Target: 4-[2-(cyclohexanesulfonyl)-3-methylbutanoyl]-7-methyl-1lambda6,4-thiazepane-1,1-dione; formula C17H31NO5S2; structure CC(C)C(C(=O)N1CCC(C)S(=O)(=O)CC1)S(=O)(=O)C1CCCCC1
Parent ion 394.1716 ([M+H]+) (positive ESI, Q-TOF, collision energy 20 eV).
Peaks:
mz,intensity,formula
85.0656,3,C5H9O+
164.0744,39,C6H14NO2S+
190.0536,4,C7H12NO3S+
210.0257,6,C6H12NO3S2+
230.1212,100,C11H20NO2S+
248.1315,24,C11H22NO3S+
276.0719,2,C11H18NO3S2+
294.0830,44,C11H20NO4S2+
312.0935,9,C11H22NO5S2+
394.1716,55,C17H32NO5S2+
CCS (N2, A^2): 184.8
